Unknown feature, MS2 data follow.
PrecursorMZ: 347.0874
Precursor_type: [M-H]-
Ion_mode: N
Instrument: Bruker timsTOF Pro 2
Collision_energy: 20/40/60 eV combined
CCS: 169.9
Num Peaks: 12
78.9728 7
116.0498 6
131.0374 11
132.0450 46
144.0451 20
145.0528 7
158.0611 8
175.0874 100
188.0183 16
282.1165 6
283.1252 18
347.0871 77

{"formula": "C17H17FN2O3S", "smiles": "O=C1Cc2ccccc2N1CCNS(=O)(=O)Cc1cccc(F)c1"}
